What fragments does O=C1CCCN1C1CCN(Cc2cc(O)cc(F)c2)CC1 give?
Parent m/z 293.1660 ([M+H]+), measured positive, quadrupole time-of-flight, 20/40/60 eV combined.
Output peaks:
77.040 5
95.030 3 C6H4F+
97.046 4 C6H6F+
124.077 5
125.041 60 C7H6FO+
152.108 5
206.099 2 C12H13FNO+
208.114 22 C12H15FNO+
293.167 100 C16H22FN2O2+
CCS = 167.7
